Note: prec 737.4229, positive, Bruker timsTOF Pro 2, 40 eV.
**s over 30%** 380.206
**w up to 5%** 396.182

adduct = [2M+Na]+
formula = C19H27N5O2
precursor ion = C38H54N10NaO4+
fragments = 380.206 C19H27N5NaO2+
